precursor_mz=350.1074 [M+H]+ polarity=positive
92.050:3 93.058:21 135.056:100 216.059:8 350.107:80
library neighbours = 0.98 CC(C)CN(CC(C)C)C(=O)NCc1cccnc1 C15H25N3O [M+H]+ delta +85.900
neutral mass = 349.0993
formula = C17H17ClFN3O2
fragments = 216.059 C10H12ClFNO+
smiles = O=C(NCc1cccnc1)N1CCOC(c2ccc(F)c(Cl)c2)C1
instrument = Bruker timsTOF Pro 2
collision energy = stepped 20/40/60 eV
ccs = 170.1
